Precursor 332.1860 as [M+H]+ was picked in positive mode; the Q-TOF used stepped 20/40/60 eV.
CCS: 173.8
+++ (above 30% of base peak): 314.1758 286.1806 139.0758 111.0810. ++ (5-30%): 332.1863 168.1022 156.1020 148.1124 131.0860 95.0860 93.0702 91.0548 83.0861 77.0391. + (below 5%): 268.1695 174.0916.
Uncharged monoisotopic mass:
331.1784
Major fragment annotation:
314.1758 C19H24NO3+; 286.1806 C18H24NO2+; 148.1124 C10H14N+; 139.0758 C8H11O2+; 131.0860 C10H11+; 111.0810 C7H11O+; 91.0548 C7H7+; 83.0861 C6H11+
Which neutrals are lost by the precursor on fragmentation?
H2O (water) to 314.1758, CH2O2 (formic acid (or H2O + CO)) to 286.1806
Elemental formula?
C19H25NO4
Determine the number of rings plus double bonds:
8
Annotated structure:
CCC(CNC(=O)C12CCCC1OCC2)(C(=O)O)c1ccccc1
